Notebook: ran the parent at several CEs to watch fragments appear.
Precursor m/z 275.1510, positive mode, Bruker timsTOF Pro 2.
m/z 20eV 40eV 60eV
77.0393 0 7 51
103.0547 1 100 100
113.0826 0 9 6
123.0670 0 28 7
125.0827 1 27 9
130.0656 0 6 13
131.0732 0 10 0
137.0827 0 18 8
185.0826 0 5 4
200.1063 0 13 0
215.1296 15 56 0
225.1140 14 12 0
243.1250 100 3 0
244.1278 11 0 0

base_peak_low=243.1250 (C13H15N4O+); base_peak_high=103.0547 (C8H7+)
Precursor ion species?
[M+H]+
Assign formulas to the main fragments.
243.1250 C13H15N4O+, 225.1140 C13H13N4+, 215.1296 C12H15N4+, 137.0827 C6H9N4+, 131.0732 C9H9N+, 130.0656 C9H8N+, 123.0670 C5H7N4+, 103.0547 C8H7+
Based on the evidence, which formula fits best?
C14H18N4O2
Structure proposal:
COC(C)(C(=O)Nc1nc(C)n(C)n1)c1ccccc1
